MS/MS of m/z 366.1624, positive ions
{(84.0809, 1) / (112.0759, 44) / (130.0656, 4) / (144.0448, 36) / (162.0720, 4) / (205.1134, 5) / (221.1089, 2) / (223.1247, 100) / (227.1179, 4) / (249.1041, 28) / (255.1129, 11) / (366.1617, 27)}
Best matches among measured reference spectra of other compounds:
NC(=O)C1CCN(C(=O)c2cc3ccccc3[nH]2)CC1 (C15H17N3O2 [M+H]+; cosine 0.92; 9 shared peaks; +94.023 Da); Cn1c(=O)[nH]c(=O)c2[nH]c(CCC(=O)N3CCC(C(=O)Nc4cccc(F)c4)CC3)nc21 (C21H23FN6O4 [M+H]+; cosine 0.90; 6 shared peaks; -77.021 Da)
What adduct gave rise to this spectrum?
[M+H]+
Possible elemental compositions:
C11H27ClF2N5O2P (-2.1 ppm), C21H20FN3O2 (+3.2 ppm), C10H20FN9O5 (-5.5 ppm), C10H22F3N5O6 (+8.0 ppm), C14H27ClF3NO4 (-8.1 ppm); 70 CHNOPSFCl formulas within 10 ppm
What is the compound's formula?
C21H20FN3O2
Please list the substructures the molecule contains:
amide, benzene ring, indole, piperidine, aryl fluoride
Structure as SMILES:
O=C(Nc1ccc(F)cc1)C1CCN(C(=O)c2cc3ccccc3[nH]2)CC1
What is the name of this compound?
N-(4-fluorophenyl)-1-(1H-indole-2-carbonyl)piperidine-4-carboxamide
Instrument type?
Bruker timsTOF Pro 2
Energy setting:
20 eV
CCS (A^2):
189.7
